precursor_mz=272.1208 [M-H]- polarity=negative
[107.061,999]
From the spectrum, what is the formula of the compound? C15H16FN3O
Elemental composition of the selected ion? C15H15FN3O-
What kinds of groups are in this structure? urea, benzene ring, pyridine, aryl fluoride
Annotated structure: N(CCc1cccc(F)c1)C(=O)Nc1ccncc1C
Instrument: Bruker timsTOF Pro 2
Collision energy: 20 eV
Collision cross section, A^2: 167.4
